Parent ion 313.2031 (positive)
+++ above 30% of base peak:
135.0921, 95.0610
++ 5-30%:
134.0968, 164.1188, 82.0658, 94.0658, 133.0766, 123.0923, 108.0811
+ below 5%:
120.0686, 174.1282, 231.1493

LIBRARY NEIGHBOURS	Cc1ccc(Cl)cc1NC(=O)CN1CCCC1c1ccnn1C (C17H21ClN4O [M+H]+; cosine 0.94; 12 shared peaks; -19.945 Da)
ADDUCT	[M+H]+
FORMULA	C18H24N4O
PRECURSOR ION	C18H25N4O+
SMILES	Cc1cc(C)cc(NC(=O)CN2CCCC2c2ccnn2C)c1
INSTRUMENT	Bruker timsTOF Pro 2
COLLISION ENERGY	40 eV
CCS	177.8
